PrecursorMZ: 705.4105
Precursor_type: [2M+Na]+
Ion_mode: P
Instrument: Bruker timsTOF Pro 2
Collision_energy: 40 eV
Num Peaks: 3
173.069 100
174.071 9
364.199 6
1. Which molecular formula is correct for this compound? C20H27N3O2
2. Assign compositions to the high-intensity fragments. 364.199 C20H27N3NaO2+, 173.069 C8H10N2NaO+
3. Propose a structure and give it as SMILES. CN(C)C(=O)c1ccc(CN2CCCC(CO)(c3ccccc3)C2)[nH]1
4. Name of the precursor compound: 5-{[3-(hydroxymethyl)-3-phenylpiperidin-1-yl]methyl}-N,N-dimethyl-1H-pyrrole-2-carboxamide
